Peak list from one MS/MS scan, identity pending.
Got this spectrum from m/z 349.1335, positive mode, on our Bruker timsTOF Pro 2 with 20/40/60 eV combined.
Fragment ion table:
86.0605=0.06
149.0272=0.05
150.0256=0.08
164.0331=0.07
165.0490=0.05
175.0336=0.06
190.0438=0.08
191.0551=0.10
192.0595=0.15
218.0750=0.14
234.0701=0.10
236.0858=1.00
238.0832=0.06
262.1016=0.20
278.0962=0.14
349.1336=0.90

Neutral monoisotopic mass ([M+H]+): 349.1335 - 1.0073 = 348.1262 Da
Exam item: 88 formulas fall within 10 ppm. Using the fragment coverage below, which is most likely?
C16H20N4O3S +1.8 ppm, 93%
C14H22FN2O5P +3.4 ppm, 87%
C12H24F3N2O2PS +4.0 ppm, 88%
The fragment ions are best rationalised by C16H20N4O3S (delta +1.8 ppm, RDBE 9).
Main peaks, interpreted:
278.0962 C13H16N3O2S+, loss of C3H5NO
262.1016 C13H16N3OS+, loss of C3H5NO2
236.0858 C11H14N3OS+, loss of C5H7NO2
234.0701 C11H12N3OS+, loss of C5H9NO2
218.0750 C11H12N3S+, loss of C5H9NO3
192.0595 C9H10N3S+, loss of C7H11NO3
190.0438 C9H8N3S+, loss of C7H13NO3
150.0256 C7H6N2S+, loss of C9H15N2O3
86.0605 C4H8NO+, loss of C12H13N3O2S
Product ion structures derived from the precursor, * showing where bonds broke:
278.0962 *C(*)C(=O)Nc1ccc2nc(N3CCOCC3)sc2c1
236.0858 *Nc1ccc2nc(N3CCOCC3)sc2c1
234.0701 *Nc1ccc2nc(N3CCOCC3)sc2c1
150.0256 *Nc1ccc2nc(*)sc2c1
The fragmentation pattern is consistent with s1c(N2CCOCC2)nc2ccc(NC(=O)C(C)NC(C)=O)cc12, formula C16H20N4O3S.
Be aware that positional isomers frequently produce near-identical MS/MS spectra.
